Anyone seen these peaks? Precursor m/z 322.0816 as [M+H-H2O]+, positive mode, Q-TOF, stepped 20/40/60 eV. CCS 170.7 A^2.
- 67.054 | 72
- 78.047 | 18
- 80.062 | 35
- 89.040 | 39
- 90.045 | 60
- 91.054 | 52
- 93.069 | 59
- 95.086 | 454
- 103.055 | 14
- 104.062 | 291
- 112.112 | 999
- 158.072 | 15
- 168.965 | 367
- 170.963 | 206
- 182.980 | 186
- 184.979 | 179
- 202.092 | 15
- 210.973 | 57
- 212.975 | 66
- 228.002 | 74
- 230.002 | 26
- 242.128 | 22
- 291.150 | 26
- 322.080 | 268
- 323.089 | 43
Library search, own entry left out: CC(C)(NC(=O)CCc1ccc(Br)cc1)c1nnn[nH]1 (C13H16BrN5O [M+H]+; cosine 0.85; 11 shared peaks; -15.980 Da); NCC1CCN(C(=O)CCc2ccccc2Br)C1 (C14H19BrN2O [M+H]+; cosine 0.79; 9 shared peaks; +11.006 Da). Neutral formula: C16H22BrNO2. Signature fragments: 91.054 = benzyl/tropylium. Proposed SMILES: C(NC(=O)CCc1ccc(Br)cc1)C1CCCC(O)C1. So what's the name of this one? 3-(4-bromophenyl)-N-[(3-hydroxycyclohexyl)methyl]propanamide.
